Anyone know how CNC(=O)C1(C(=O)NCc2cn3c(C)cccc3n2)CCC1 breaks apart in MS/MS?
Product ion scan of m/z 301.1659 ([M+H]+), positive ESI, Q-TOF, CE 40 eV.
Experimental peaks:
strong (>30%): 145.0767
medium (5-30%): 119.0613 188.0829
weak (<5%): 112.0765 117.0464
